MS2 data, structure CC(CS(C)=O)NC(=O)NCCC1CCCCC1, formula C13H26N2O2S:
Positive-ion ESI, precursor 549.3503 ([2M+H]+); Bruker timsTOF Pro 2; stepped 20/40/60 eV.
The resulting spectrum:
Mz 104.0542 intensity 6
Mz 105.0337 intensity 4
Mz 105.0367 intensity 3
Mz 122.0636 intensity 100
Mz 211.1785 intensity 15
